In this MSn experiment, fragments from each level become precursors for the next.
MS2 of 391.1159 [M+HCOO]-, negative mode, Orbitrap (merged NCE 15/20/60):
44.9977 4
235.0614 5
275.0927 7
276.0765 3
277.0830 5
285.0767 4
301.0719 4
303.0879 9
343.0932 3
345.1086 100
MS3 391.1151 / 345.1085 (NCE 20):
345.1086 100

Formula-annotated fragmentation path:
C19H15N6O4-, minus CH2O2 gives C18H13N6O2-
Q: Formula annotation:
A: C18H14N6O2
Q: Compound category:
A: Organoheterocyclic compounds / Pteridines and derivatives
Q: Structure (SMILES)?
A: Nc1nc(N)c2nc(-c3cccc(O)c3)c(-c3cccc(O)c3)nc2n1
